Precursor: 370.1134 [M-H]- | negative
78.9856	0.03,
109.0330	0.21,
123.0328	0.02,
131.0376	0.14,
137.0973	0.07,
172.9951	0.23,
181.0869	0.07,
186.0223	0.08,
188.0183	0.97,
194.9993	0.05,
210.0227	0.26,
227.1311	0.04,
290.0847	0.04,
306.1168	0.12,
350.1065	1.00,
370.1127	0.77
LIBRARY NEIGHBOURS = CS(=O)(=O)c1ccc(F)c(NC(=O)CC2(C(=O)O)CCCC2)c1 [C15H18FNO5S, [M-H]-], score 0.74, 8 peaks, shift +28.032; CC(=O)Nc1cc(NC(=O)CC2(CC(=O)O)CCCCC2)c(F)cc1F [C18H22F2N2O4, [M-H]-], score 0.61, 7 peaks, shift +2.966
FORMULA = C17H22FNO5S
RDBE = 7
SMILES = CS(=O)(=O)c1ccc(F)c(NC(=O)CC2(CC(=O)O)CCCCC2)c1
INSTRUMENT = Bruker timsTOF Pro 2
COLLISION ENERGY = stepped 20/40/60 eV
CCS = 187.2
